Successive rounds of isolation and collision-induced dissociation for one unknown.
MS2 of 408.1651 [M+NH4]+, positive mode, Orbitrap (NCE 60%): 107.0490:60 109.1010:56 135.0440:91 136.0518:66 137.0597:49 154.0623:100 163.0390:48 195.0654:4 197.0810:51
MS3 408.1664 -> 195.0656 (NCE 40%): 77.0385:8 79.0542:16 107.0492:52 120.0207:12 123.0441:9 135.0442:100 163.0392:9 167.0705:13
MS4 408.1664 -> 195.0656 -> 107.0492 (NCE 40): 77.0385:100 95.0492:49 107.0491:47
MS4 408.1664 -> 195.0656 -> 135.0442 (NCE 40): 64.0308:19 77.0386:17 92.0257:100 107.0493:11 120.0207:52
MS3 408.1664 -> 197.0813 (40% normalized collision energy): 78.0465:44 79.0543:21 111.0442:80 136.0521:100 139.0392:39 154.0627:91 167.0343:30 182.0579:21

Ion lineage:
C20H26NO8+ -(C10H15NO4)-> C10H11O4+ -(C3H4O3)-> C7H7O+
C20H26NO8+ -(C10H15NO4)-> C10H11O4+ -(C2H4O2)-> C8H7O2+
C20H26NO8+ -(C10H13NO4)-> C10H13O4+
1. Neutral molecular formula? C20H22O8
2. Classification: Isoflavonoids / Isoflavanquinones
3. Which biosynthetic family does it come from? Shikimates and Phenylpropanoids / Lignans / Dibenzocyclooctadienes lignans
4. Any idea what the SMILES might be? COC1=C(OC)C(=O)C(C2COc3c(cc(OC)c(OC)c3OC)C2)=CC1=O
5. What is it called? Abruquinone b
